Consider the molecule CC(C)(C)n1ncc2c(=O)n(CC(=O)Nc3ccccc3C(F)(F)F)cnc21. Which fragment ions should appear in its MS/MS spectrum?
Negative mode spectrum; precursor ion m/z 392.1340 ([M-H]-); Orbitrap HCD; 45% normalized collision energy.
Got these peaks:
MZ  I  label
44.998  4
149.046  43
160.037  11
186.016  4
191.093  100
205.108  57
231.088  4  C11H11N4O2-
392.132  8  C18H17F3N5O2-
